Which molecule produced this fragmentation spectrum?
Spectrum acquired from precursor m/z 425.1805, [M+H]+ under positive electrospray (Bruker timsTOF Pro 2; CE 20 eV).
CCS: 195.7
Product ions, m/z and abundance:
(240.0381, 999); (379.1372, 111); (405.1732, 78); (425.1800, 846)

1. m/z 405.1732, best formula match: C20H23F2N4O3+
2. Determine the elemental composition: C20H23F3N4O3
3. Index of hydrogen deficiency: 10
4. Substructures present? ester; amide; pyridine; piperidine; pyrazole; trifluoromethyl
5. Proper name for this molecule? ethyl 3-{1-[1-(pyridin-2-yl)-5-(trifluoromethyl)-1H-pyrazole-4-carbonyl]piperidin-3-yl}propanoate
6. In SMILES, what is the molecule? CCOC(=O)CCC1CCCN(C(=O)c2cnn(-c3ccccn3)c2C(F)(F)F)C1
